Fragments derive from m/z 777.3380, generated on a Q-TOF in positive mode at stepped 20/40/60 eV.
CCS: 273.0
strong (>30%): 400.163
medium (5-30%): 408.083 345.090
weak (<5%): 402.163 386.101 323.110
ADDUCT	[2M+Na]+
FORMULA	C22H23N3O3
FRAGMENTS	400.163 C22H23N3NaO3+
